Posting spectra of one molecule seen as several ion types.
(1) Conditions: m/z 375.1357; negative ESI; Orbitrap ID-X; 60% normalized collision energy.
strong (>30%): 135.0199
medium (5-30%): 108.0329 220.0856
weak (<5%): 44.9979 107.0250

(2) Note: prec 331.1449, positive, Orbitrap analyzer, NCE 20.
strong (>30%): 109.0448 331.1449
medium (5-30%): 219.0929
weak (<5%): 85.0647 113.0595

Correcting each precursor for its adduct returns 330.1375 from 375.1357 as [M+HCOO]-; 330.1376 from 331.1449 as [M+H]+.
FORMULA: C18H19FN2O3
FRAGMENTS: from the [M+H]+ precursor, 219.0929 C12H12FN2O+, 109.0448 C7H6F+, 85.0647 C5H9O+
SMILES: O=C(Nc1ccc(=O)n(Cc2cccc(F)c2)c1)C1CCCOC1
